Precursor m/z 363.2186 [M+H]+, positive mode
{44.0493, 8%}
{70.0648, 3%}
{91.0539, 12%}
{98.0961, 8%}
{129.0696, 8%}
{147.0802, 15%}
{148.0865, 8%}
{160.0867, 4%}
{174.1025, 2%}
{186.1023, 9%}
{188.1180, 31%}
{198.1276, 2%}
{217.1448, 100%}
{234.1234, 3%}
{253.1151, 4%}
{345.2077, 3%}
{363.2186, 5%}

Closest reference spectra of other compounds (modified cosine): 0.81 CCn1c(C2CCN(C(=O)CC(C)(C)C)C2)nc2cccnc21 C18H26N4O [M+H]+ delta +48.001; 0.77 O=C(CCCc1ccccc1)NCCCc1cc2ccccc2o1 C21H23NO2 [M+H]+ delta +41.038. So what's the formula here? C22H26N4O. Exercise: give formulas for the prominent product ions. 217.1448 C12H17N4+; 188.1180 C11H14N3+; 186.1023 C11H12N3+; 147.0802 C10H11O+; 129.0696 C10H9+; 98.0961 C6H12N+; 91.0539 C7H7+; 44.0493 C2H6N+. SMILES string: CCn1c(C2CCN(C(=O)CCCc3ccccc3)C2)nc2cccnc21. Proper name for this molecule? 1-(3-{3-ETHYL-3H-IMIDAZO[4,5-B]PYRIDIN-2-YL}PYRROLIDIN-1-YL)-4-PHENYLBUTAN-1-ONE. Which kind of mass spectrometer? Orbitrap ID-X. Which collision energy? NCE 45%.
